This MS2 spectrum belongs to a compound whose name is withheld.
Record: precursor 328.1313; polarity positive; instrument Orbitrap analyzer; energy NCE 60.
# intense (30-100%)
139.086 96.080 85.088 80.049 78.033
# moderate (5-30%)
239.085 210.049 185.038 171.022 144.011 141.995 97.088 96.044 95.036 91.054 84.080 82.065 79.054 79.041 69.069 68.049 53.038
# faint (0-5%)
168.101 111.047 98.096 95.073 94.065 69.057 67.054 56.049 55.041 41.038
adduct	[M+H]+
precursor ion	C14H22N3O4S+
fragments	141.995 C5H4NO2S+, 139.086 C7H11N2O+, 96.080 C6H10N+, 96.044 C5H6NO+, 85.088 C5H11N+, 84.080 C5H10N+, 80.049 C5H6N+, 78.033 C5H4N+
diagnostic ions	84.080 = tetrahydropyridinium (piperidine type)
formula	C14H21N3O4S
smiles	CCOC(=O)NCC1CCN(S(=O)(=O)c2cccnc2)CC1
